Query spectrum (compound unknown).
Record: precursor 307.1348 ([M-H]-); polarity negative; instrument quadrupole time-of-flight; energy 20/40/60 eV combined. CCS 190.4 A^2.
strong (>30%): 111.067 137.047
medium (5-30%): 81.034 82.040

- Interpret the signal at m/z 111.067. C4H7N4-
- What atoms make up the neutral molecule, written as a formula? C13H20N6OS
- Total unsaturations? 7
- Does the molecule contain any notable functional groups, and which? urea; thiazole
- SMILES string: CCCc1nc(NC(=O)NCCc2nnc[nH]2)sc1CC
- What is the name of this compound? 3-(5-ethyl-4-propyl-1,3-thiazol-2-yl)-1-[2-(4H-1,2,4-triazol-3-yl)ethyl]urea
